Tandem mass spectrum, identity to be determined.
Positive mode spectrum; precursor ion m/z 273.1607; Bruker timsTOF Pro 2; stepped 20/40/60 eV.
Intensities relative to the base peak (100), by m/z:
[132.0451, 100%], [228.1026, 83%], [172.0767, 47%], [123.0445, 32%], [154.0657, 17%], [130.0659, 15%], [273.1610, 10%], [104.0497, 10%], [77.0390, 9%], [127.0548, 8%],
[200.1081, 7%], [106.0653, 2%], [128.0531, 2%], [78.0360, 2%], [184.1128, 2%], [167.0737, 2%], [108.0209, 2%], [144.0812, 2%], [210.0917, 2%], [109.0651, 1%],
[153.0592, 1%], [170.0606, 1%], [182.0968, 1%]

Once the [M+H]+ adduct is accounted for, M = 273.1607 - 1.0073 = 272.1534 Da.
Within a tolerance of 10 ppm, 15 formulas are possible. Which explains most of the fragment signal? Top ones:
C8H22ClFN6O +2.4 ppm, 40%
C7H22FN6O2P +3.1 ppm, 83%
C16H20N2O2 +3.5 ppm, 98%
C11H21ClN6 +6.6 ppm, 72%
C9H17FN8O +9.1 ppm, 32%
Fragments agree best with C16H20N2O2, which has 8 rings plus double bonds and a +3.5 ppm error.
Explaining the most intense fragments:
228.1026 C14H14NO2+, loss of dimethylamine or ethylamine (C2H7N)
172.0767 C11H10NO+, loss of C5H11NO
154.0657 C11H8N+, loss of C5H13NO2
132.0451 C8H6NO+, loss of C8H15NO
130.0659 C9H8N+, loss of C7H13NO2
123.0445 C7H7O2+, loss of C9H14N2
104.0497 C7H6N+, loss of C9H15NO2
Output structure O=C(Nc1ccccc1CNCC)c1ccc(CC)o1, formula C16H20N2O2.
